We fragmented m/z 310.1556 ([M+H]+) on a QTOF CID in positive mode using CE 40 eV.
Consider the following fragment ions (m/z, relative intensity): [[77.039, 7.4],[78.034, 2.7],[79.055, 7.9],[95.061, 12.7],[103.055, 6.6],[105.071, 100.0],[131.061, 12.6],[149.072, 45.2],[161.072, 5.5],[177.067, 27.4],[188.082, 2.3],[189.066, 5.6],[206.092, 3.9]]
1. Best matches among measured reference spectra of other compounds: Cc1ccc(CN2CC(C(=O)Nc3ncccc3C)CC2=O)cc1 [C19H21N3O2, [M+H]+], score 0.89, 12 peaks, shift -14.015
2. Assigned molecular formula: C18H19N3O2
3. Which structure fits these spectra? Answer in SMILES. CC(c1ccccc1)N1CC(C(=O)Nc2ccccn2)CC1=O
